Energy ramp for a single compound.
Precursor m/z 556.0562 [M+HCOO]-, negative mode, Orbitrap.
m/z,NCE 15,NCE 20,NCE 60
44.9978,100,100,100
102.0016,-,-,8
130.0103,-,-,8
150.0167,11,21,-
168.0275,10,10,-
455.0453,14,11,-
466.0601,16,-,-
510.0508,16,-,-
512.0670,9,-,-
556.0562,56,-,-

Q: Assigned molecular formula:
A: C19H18ClF4N3O5S
Q: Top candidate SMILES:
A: COC(=O)CCNC(=O)C(C)Sc1cc(-n2c(=O)cc(C(F)(F)F)n(C)c2=O)c(F)cc1Cl
Q: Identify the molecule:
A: Tiafenacil
